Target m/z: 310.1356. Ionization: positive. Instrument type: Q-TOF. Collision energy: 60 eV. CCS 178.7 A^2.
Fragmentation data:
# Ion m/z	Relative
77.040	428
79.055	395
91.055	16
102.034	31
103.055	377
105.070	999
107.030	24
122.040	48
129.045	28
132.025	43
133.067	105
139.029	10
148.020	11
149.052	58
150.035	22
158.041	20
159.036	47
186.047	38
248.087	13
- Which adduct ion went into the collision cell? [M+H]+
- What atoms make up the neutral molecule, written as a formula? C18H16FN3O
- Formula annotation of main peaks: 186.047 C10H5FN3+, 159.036 C9H4FN2+, 133.067 C9H9O+
- Structural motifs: amide, benzene ring, pyrazole, aryl fluoride
- Can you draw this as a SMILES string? c1c(C)cc(C)cc1C(=O)Nc1c[nH]nc1-c1ccccc1F
- Identify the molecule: N-[3-(2-fluorophenyl)-1H-pyrazol-4-yl]-3,5-dimethylbenzamide
